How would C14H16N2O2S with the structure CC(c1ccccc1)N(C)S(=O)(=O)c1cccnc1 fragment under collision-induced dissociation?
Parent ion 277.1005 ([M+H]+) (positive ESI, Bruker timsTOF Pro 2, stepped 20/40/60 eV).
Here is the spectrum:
mz:79.043 int:218 = C5H5N+ / mz:95.037 int:28 / mz:96.045 int:71 / mz:105.070 int:51 = C8H9+ / mz:134.097 int:86 = C9H12N+ / mz:144.012 int:184 = C5H6NO2S+ / mz:173.039 int:999 / mz:277.101 int:210 = C14H17N2O2S+
CCS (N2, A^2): 157.6
